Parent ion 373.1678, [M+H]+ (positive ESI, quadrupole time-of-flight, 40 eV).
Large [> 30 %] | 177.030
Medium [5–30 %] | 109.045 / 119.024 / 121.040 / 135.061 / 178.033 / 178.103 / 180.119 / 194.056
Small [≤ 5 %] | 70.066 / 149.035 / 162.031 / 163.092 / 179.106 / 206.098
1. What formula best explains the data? C19H21FN4O3
2. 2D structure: c1(C(N)=O)cc(NC(=O)N2CCCC2Cc2cccc(F)c2)cnc1OC
